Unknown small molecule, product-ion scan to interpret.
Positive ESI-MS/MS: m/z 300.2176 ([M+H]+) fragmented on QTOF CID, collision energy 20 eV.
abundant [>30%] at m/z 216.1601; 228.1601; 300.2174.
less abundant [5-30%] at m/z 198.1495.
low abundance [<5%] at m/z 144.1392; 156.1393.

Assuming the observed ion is [M+H]+, M is 300.2176 - 1.0073 = 299.2103 Da.
Filtering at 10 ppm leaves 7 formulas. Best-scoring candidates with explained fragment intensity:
C16H29NO4 +2.2 ppm, 100%
C14H26FN5O -6.1 ppm, 12%
C9H26FN7O3 +7.4 ppm, 42%
C11H27F2N5O2 -9.9 ppm, 3%
Taking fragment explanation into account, C16H29NO4 ranks highest (+2.2 ppm; RDBE 3).
Main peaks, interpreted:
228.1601 C12H22NO3+, loss of C4H8O
216.1601 C11H22NO3+, loss of C5H8O
198.1495 C11H20NO2+, loss of C5H10O2
144.1392 C8H18NO+, loss of C8H12O3
Here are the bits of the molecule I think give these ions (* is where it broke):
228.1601 *C(*)OCCC(=O)N1CCC(CO)(C(C)C)C1
216.1601 *OCCC(=O)N1CCC(CO)(C(C)C)C1
198.1495 *CCC(=O)N1CCC(CO)(C(C)C)C1
144.1392 *N1CCC(CO)(C(C)C)C1
Answer: C16H29NO4, CC(C)C1(CO)CCN(C(=O)CCOC2CCOCC2)C1
